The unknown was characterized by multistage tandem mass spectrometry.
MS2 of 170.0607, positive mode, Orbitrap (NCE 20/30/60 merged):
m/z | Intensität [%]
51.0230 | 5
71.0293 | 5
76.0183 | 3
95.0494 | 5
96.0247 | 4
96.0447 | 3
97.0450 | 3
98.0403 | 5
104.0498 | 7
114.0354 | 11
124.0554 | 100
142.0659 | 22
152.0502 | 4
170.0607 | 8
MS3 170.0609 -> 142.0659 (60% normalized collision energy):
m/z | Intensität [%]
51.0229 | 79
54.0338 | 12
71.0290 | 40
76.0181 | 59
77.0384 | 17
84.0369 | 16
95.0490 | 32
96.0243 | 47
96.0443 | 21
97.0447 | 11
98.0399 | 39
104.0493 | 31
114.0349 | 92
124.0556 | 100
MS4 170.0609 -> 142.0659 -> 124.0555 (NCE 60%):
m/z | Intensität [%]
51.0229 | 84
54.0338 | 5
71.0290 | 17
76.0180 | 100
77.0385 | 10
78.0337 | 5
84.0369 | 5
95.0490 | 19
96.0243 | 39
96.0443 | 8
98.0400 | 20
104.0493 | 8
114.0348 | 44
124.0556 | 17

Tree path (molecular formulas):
C8H9FNO2+ -(CO)-> C7H9FNO+ -(H2O)-> C7H7FN+
{"adduct": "[M+H]+", "formula": "C8H8FNO2", "name": "potassium 2-(3-fluoropyridin-2-yl)propanoate", "smiles": "CC(C(=O)O)c1ncccc1F"}
